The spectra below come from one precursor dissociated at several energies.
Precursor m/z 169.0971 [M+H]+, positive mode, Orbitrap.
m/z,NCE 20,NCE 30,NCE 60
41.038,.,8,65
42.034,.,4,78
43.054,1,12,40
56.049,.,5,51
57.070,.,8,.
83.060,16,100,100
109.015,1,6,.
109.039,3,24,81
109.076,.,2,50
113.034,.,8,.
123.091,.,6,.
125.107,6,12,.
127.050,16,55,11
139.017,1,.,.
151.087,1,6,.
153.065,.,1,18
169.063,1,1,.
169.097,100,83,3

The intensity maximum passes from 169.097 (C8H13N2O2+) at low energy to 83.060 (C4H7N2+) at high energy.
Q: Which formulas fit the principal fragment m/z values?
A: 153.065 C7H9N2O2+, 127.050 C5H7N2O2+, 125.107 C7H13N2+, 109.076 C6H9N2+, 109.039 C5H5N2O+, 83.060 C4H7N2+, 43.054 C3H7+, 41.038 C3H5+
Q: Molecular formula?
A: C8H12N2O2
Q: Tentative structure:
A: n1(C)ncc(C(=O)O)c1C(C)C
